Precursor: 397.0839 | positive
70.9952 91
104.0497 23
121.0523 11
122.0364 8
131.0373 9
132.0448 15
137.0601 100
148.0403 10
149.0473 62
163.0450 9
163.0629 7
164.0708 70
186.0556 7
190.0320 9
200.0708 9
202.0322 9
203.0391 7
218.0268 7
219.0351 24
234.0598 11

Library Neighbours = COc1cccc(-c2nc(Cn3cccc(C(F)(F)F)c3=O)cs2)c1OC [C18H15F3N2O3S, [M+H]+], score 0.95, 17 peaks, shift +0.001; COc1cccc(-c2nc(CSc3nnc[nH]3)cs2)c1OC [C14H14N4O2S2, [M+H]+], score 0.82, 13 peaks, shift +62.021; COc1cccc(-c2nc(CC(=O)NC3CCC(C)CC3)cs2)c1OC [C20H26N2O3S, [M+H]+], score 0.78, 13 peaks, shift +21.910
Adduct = [M+H]+
Neutral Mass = 396.0755
Candidate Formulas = C15H17ClN6O3S (-1.3 ppm), C18H15F3N2O3S (+2.7 ppm), C26H17ClS (+6.8 ppm), C15H17Cl2F3N4O (+8.8 ppm), C11H21N6O4PS2 (-9.4 ppm); 223 CHNOPSFCl formulas within 10 ppm
Formula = C18H15F3N2O3S
Fragments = 190.0320 C10H8NOS+; 163.0450 C9H9NS+; 137.0601 C8H9O2+
Smiles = COc1cccc(-c2nc(Cn3cc(C(F)(F)F)ccc3=O)cs2)c1OC
Instrument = Bruker timsTOF Pro 2
Collision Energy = 60 eV
Ccs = 185.7
